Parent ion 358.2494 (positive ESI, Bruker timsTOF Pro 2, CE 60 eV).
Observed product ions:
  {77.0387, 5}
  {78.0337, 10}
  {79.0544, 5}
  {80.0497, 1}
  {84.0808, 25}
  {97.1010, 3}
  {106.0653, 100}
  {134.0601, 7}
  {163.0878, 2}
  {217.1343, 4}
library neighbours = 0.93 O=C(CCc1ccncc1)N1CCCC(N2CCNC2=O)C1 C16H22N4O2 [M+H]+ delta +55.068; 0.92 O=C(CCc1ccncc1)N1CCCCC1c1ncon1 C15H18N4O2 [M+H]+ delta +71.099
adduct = [M+H]+
candidate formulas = C21H31N3O2 (+1.4 ppm), C18H32FN3O3 (-1.8 ppm), C19H36NO3P (-3.2 ppm), C16H32ClN7 (+3.8 ppm), C18H35N3O2S (-8.0 ppm); 23 CHNOPSFCl formulas within 10 ppm
formula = C21H31N3O2
fragments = 106.0653 C7H8N+, 84.0808 C5H10N+, 78.0337 C5H4N+
groups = amide, pyridine, piperidine
smiles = CCc1cccnc1C(=O)N1CCCC(NC(=O)CC2CCCCC2)C1
